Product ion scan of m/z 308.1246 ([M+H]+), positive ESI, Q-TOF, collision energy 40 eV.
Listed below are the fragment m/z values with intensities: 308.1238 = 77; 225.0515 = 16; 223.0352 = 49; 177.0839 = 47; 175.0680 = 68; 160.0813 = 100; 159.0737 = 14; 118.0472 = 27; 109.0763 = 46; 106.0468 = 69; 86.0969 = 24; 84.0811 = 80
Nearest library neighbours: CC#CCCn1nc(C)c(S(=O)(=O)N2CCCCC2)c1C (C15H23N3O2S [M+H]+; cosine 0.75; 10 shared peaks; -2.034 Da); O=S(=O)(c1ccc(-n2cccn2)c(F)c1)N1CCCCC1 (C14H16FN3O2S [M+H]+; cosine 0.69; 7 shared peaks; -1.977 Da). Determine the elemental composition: C12H19F2N3O2S. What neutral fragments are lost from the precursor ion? C5H11N (piperidine) to 223.0352. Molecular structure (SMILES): Cc1nn(CC(F)F)c(C)c1S(=O)(=O)N1CCCCC1.
